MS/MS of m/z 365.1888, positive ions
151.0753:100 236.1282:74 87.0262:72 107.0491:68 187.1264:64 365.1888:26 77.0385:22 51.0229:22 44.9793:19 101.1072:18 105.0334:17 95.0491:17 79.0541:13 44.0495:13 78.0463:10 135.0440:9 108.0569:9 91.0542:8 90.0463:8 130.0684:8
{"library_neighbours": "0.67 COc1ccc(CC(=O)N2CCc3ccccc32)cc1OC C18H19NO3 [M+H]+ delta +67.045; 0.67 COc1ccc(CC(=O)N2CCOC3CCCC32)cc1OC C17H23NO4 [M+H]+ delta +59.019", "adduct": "[M+H]+", "neutral_mass": "364.1821", "candidate_formulas": "C22H24F4 (+0.3 ppm), C9H26F2N8O3S (-0.4 ppm), C12H22F6N6 (+1.4 ppm), C19H28N2O3S (-1.5 ppm), C19H26ClFN4 (-4.1 ppm); 28 CHNOPSFCl formulas within 5 ppm", "formula": "C19H28N2O3S", "fragments": "236.1282 C13H18NO3+, 187.1264 C9H19N2S+, 151.0753 C9H11O2+, 107.0491 C7H7O+, 87.0262 C4H7S+, 77.0385 C6H5+, 51.0229 C4H3+, 44.9793 CHS+", "smiles": "COc1ccc(CC(=O)N2CCCN(C3CCSC3)CC2)cc1OC", "instrument": "Orbitrap ID-X, MSn scans merged into one pseudo-MS2", "collision_energy": "merged NCE 20/30/40/45/60"}
